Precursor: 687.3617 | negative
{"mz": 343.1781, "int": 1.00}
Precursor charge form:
[2M-H]-
Based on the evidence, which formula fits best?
C18H24N4O3
Which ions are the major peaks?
343.1781 C18H23N4O3-
Instrument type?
Bruker timsTOF Pro 2
CE:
20 eV
Collision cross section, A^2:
250.8
